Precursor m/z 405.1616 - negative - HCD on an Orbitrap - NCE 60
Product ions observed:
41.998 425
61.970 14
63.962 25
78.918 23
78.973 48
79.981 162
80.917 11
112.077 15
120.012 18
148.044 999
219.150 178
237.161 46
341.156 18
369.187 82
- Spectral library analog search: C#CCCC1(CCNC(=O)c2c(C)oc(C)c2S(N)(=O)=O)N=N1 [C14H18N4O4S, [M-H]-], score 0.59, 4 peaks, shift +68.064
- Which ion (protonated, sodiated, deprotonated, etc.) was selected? [M+Cl]-
- Composition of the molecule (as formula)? C18H30N2O4S
- What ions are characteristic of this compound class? 41.998 = cyanate
- Give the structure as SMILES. O=C(NC1CCC(C(=O)NS(=O)(=O)CC2CCC2)CC1)C1CCCC1
